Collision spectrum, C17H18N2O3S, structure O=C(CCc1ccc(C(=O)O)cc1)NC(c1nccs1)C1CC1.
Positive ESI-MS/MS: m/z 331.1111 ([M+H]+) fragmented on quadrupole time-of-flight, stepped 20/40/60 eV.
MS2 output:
strong (>30%): 123.014 138.038
medium (5-30%): 98.006 136.022 140.034 331.111
weak (<5%): 105.057 155.064
CCS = 169.9
